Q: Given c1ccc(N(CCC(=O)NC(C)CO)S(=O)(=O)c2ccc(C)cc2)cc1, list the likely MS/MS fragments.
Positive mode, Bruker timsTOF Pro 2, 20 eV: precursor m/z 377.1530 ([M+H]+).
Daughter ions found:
222.1368,100%; 377.1523,18%; 260.0730,16%; 359.1442,6%; 117.0781,3%
CCS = 254.8
